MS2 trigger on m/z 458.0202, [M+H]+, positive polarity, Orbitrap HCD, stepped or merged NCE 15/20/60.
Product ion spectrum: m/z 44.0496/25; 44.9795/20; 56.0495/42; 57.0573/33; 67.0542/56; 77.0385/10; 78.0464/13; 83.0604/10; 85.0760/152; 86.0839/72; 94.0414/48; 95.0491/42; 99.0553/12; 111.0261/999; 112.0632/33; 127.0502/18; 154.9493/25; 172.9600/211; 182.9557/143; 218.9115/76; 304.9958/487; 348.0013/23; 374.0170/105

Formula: C17H20BrN3O3S2
Smiles: CC(NC(=O)N1CCN(S(=O)(=O)c2cccc(Br)c2)CC1)c1cccs1
